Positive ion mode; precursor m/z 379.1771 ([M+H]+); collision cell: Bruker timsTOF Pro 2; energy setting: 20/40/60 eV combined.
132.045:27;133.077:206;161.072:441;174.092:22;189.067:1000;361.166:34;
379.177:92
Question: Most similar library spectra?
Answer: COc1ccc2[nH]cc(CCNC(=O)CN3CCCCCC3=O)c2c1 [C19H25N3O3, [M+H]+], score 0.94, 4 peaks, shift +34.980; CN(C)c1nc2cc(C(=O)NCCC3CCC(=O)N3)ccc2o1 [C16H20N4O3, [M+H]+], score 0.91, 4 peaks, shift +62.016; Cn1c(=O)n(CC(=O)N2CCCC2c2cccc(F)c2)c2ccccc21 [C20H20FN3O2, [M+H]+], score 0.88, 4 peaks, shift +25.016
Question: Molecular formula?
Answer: C21H22N4O3
Question: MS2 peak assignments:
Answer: 189.067 C10H9N2O2+; 161.072 C9H9N2O+; 133.077 C8H9N2+
Question: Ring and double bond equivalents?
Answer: 13
Question: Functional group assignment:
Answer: amide, lactam, benzene ring
Question: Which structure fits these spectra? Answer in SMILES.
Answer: CC1CC(NC(=O)c2ccc3oc(N(C)C)nc3c2)C(=O)N1c1ccccc1
